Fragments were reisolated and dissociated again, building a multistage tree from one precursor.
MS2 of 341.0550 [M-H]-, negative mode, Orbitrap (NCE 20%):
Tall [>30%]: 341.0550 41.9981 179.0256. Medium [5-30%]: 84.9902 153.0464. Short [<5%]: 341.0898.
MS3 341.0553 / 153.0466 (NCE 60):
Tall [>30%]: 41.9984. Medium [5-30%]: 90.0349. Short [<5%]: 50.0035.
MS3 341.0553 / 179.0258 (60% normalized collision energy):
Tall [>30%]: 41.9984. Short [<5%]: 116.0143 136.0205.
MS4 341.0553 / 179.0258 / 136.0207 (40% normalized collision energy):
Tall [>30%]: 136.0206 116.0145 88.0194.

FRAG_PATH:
C15H9F4N2O3-, minus C8H3F3O2 gives C7H6FN2O-
C15H9F4N2O3-, minus C7H5F3O gives C8H4FN2O2-, minus CHNO gives C7H3FNO-
Give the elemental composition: C15H10F4N2O3
Can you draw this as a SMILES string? NC(=O)c1cc(NC(=O)c2ccccc2OC(F)(F)F)ccc1F
